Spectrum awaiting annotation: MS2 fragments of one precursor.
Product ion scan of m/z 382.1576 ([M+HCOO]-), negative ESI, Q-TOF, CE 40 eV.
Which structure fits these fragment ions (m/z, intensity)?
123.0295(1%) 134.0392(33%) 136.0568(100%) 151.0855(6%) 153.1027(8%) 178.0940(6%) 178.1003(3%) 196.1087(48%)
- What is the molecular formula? C17H21F2N3O2
- Connectivity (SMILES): O=C(NCCc1ccc(F)cc1F)NCC1CC(=O)N(C2CC2)C1
